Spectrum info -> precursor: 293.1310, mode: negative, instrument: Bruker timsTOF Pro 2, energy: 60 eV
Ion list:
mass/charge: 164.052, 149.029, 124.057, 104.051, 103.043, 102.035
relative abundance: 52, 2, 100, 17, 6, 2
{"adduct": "[M-H]-", "neutral_mass": "294.1380", "formula": "C15H19FN2O3", "smiles": "Fc1cc(C)ccc1NC(=O)CN1CCCC1(C)C(=O)O"}
